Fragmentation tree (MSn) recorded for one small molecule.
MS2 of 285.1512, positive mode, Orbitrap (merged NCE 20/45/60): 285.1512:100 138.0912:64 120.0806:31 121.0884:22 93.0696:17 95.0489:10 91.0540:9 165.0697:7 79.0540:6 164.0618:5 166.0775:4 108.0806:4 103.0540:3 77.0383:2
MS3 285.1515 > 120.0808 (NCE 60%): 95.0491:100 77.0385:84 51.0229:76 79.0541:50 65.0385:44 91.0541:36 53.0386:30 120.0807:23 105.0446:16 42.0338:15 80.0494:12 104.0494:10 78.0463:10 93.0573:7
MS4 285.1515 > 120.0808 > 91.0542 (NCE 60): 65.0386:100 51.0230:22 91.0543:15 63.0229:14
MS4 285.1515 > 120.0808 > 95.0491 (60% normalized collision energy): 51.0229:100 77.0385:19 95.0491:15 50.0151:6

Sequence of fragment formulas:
C16H18FN4+ -(C8H8FN3)-> C8H10N+ -(CH3N)-> C7H7+
1. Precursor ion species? [M+H]+
2. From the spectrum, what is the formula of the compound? C16H17FN4
3. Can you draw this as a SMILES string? Cc1ccc(CNc2nc3ccc(F)cc3n2C)nc1C
